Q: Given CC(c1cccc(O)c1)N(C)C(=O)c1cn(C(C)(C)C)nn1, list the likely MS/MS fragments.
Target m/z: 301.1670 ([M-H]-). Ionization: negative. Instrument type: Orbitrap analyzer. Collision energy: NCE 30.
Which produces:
65.9981 : 5;
119.0497 : 14 [C8H7O-];
144.0449 : 2 [C9H6NO-];
148.0762 : 2 [C9H10NO-];
158.0606 : 3 [C10H8NO-];
159.0683 : 10;
176.0709 : 4 [C10H10NO2-];
185.0475 : 10;
188.1073 : 3;
201.0658 : 4;
216.1387 : 51;
217.0976 : 10;
242.1180 : 7;
258.1366 : 11;
273.1603 : 100
